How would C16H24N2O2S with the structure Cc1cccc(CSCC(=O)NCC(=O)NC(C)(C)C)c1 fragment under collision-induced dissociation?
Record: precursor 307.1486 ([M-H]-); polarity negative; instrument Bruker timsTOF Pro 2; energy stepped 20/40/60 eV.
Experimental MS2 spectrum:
(73.040; 4.7) [C2H5N2O-] (127.086; 2.1) (129.104; 100.0) [C6H13N2O-] (171.114; 55.8) [C8H15N2O2-] (202.078; 17.2) [C8H14N2O2S-] (273.160; 33.8) (307.149; 13.5) [C16H23N2O2S-]
CCS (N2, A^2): 178.3
